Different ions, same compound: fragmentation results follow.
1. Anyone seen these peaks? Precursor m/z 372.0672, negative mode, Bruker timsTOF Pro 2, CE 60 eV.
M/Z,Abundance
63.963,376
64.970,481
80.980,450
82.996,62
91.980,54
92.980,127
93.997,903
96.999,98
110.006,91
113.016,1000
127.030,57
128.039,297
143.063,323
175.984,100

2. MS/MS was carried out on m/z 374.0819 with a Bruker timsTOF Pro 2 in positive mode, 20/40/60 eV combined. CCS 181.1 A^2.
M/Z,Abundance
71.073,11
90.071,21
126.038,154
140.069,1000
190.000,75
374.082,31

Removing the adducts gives 373.0745 from 372.0672 as [M-H]-; 373.0746 from 374.0819 as [M+H]+.
1. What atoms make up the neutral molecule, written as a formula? C12H18F3N3O3S2
2. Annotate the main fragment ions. from the [M+H]+ precursor, 190.000 C6H8NO2S2+, 140.069 C5H9F3N+
3. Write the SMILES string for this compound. CNS(=O)(=O)c1ccc(CNC(=O)C(C)N(C)CC(F)(F)F)s1
4. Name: 2-[methyl(2,2,2-trifluoroethyl)amino]-N-{[5-(methylsulfamoyl)thiophen-2-yl]methyl}propanamide
